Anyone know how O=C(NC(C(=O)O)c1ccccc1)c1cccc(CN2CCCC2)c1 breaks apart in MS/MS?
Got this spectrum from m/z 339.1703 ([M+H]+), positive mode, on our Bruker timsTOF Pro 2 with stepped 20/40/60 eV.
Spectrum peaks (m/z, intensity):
91.0552 303
119.0501 627
134.0609 103
179.0862 110
188.1079 131
205.1341 441
339.1710 999
Collision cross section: 193.9
